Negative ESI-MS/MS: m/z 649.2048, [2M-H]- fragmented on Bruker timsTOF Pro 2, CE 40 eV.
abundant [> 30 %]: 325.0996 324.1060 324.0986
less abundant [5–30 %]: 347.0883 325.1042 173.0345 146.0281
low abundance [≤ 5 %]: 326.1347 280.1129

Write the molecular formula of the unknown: C17H15N3O4
Which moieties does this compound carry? carboxylic acid, amide, benzene ring, imidazole
Which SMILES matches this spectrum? O=C(Cn1c(=O)[nH]c2ccccc21)NCc1ccc(C(=O)O)cc1
Identify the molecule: 4-{[2-(2-oxo-2,3-dihydro-1H-1,3-benzodiazol-1-yl)acetamido]methyl}benzoic acid
